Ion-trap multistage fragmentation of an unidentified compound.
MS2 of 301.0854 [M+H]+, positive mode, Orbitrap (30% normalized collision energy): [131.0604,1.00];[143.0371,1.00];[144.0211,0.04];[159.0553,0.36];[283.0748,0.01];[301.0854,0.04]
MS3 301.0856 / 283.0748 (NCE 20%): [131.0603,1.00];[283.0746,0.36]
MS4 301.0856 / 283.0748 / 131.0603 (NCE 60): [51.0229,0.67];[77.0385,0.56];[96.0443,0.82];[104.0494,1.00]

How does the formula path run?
C15H14ClN4O+, minus H2O gives C15H12ClN4+, minus C7H5ClN2 gives C8H7N2+
Composition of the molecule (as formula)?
C15H13ClN4O
Structure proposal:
O=C(Cc1c[nH]c2ncccc12)NCc1cc(Cl)ccn1
